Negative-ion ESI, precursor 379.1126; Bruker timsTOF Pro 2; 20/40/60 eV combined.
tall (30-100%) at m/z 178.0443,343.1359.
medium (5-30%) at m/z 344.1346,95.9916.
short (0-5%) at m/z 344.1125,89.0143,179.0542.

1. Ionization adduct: [M+Cl]-
2. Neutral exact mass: 344.1419
3. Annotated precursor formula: C16H20ClN6OS-
4. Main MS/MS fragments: 343.1359 C16H19N6OS-; 178.0443 C8H8N3S-
5. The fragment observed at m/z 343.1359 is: C16H19N6OS-
6. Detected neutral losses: ClH (hydrogen chloride) to 343.1359
7. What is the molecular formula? C16H20N6OS
8. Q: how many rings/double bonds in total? 10
9. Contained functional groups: thiophene; pyrimidine
10. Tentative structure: CCc1nc(NCc2nnc(C3CCOCC3)[nH]2)c2ccsc2n1
